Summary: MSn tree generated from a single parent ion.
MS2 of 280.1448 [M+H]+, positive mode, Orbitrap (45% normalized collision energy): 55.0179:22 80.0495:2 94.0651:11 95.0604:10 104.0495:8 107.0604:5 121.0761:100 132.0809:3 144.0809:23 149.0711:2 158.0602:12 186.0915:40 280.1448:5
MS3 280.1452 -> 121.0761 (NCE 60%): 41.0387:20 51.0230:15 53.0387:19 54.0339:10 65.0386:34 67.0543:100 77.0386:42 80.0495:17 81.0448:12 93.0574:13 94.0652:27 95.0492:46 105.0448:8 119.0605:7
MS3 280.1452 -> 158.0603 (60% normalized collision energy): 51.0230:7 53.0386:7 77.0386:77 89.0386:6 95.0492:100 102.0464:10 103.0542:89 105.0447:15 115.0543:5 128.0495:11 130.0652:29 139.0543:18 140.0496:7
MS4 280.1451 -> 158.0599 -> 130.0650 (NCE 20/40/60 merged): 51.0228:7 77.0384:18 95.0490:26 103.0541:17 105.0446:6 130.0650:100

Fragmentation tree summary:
C17H18N3O+ -(C10H9NO)-> C7H9N2+
C17H18N3O+ -(C7H10N2)-> C10H8NO+ -(CO)-> C9H8N+
Proposed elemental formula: C17H17N3O
Classification: N-alkylindoles
Putative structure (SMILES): Cn1cc(C(=O)C2CCc3nc[nH]c3C2)c2ccccc21
Chemical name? Ramosetron
